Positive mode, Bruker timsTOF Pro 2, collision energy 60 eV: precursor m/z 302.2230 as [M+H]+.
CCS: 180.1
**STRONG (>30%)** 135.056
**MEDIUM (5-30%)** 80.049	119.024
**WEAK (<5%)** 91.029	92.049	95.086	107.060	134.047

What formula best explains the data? C18H27N3O. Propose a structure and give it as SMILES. Cc1ccc(NC(=O)N2CCC(C)C3(CCCCC3)C2)cn1.
